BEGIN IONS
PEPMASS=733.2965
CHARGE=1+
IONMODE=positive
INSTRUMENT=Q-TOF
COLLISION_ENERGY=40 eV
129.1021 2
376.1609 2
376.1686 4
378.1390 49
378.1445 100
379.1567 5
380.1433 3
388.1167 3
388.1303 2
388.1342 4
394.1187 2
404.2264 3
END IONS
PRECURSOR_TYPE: [2M+Na]+
Calculated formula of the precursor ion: C38H42N6NaO8+
Which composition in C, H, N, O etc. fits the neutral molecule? C19H21N3O4
double_bond_equivalents: 11
Which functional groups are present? amide, methoxy, benzene ring, pyridine, pyrrolidine
Enter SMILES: COCC1(C(N)=O)CCCN1C(=O)c1ccc(Oc2ccccc2)nc1
